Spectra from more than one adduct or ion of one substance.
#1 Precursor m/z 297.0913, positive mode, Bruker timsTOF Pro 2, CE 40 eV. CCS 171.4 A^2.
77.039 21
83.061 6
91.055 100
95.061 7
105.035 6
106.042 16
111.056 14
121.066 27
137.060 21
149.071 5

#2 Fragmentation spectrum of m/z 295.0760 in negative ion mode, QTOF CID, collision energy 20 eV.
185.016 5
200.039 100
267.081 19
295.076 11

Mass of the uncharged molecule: 296.0840 from 297.0913 as [M+H]+; 296.0833 from 295.0760 as [M-H]-.
{"formula": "C13H16N2O4S", "fragments": "from the [M-H]- precursor, 267.081 C12H15N2O3S-; 200.039 C8H10NO3S-", "smiles": "COc1ccc(S(=O)(=O)NCCc2cnoc2)cc1C", "name": "4-methoxy-3-methyl-N-[2-(1,2-oxazol-4-yl)ethyl]benzene-1-sulfonamide"}
